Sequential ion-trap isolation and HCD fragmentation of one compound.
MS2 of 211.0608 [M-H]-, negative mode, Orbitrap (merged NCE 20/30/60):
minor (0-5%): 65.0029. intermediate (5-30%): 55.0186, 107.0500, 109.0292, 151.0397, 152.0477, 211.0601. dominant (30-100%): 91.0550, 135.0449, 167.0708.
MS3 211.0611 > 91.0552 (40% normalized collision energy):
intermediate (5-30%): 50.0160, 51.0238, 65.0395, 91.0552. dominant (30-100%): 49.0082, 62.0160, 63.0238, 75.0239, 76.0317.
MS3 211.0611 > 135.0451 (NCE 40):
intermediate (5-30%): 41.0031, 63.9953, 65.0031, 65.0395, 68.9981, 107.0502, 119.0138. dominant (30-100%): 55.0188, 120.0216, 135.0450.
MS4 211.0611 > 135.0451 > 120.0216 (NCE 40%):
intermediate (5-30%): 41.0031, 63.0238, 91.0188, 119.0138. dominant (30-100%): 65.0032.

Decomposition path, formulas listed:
C10H11O5- -(C3H4O5)-> C7H7-
C10H11O5- -(C2H4O3)-> C8H7O2- -(CH3)-> C7H4O2-
Which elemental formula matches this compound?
C10H12O5
What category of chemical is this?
Pyrans / Pyranones and derivatives
Which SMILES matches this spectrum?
COc1cc(C(C)CC(=O)O)oc(=O)c1
